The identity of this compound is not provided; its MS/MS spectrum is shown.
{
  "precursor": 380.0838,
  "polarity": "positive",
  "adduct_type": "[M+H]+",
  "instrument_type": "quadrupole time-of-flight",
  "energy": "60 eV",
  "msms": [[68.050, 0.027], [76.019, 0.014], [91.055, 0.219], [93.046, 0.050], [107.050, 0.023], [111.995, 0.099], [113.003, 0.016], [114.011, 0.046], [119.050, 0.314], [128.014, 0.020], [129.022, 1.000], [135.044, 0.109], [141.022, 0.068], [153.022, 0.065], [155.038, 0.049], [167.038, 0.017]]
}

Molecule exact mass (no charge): 379.0757
Annotate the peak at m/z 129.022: C5H6ClN2+
To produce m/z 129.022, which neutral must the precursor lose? C12H13NO3S
Indicative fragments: 91.055 = benzyl/tropylium
Which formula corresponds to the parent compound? C17H18ClN3O3S
Structure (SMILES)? O=S(=O)(c1ccc2c(c1)CCO2)N1CCN(c2ncccc2Cl)CC1
